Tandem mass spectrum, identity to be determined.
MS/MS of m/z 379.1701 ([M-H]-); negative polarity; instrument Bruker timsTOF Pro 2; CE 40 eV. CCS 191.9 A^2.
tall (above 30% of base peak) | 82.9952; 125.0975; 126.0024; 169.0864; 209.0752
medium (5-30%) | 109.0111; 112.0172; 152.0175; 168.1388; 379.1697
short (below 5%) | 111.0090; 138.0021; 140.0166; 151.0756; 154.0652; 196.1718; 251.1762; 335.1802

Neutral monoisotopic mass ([M-H]-): 379.1701 + 1.0073 = 380.1774 Da
Accurate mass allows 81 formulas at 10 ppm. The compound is C19H28N2O4S (+1.0 ppm, 7 rings plus double bonds).
Observed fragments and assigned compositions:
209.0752 C10H13N2OS-, loss of C9H14O3
169.0864 C9H13O3-, loss of C10H14N2OS
126.0024 C5H4NOS-, loss of C14H23NO3
125.0975 C8H13O-, loss of C11H14N2O3S
82.9952 C4H3S-, loss of C15H24N2O4
Proposed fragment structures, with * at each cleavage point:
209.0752 *N1CCCN(C(=O)c2ccsc2)CC1
169.0864 *C(=O)C(C)(CC(=O)O)CC(C)C
126.0024 *N(*)C(=O)c1ccsc1
82.9952 *c1ccsc1
Result: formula C19H28N2O4S, SMILES CC(C)CC(C)(CC(=O)O)C(=O)N1CCCN(C(=O)c2ccsc2)CC1
Note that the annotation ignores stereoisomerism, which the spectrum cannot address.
